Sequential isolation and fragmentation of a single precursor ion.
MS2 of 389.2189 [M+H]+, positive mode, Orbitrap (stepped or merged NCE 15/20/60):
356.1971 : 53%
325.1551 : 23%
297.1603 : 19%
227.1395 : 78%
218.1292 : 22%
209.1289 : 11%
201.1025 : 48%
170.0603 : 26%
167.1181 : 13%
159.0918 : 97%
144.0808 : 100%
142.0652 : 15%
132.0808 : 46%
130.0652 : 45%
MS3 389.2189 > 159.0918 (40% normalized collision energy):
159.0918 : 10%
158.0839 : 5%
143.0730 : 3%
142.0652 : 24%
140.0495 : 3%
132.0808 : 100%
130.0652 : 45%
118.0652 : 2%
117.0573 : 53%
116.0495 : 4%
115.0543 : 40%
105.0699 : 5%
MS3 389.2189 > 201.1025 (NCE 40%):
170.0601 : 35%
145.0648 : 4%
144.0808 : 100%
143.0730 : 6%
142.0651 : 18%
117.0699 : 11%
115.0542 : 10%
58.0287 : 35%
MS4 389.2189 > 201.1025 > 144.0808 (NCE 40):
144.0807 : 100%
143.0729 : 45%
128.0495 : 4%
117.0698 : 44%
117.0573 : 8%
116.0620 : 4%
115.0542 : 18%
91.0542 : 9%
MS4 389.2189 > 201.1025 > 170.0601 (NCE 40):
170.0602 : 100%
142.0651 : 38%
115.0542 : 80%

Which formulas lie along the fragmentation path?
C20H29N4O4+ -(C10H18N2O4)-> C10H11N2+
C20H29N4O4+ -(C8H16N2O3)-> C12H13N2O+ -(C2H3NO)-> C10H10N+
C20H29N4O4+ -(C8H16N2O3)-> C12H13N2O+ -(CH5N)-> C11H8NO+
Deduce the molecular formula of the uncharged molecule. C20H28N4O4. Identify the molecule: Ilomastat. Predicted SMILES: CNC(=O)C(Cc1c[nH]c2ccccc12)NC(=O)C(CC(=O)NO)CC(C)C.
